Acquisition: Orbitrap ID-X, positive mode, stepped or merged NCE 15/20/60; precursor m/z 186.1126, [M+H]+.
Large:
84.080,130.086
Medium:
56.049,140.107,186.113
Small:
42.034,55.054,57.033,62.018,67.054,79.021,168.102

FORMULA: C9H15NO3
SMILES: O=C(CC)N1CCCCC1C(=O)O
NAME: 1-propanoylpiperidine-2-carboxylic acid
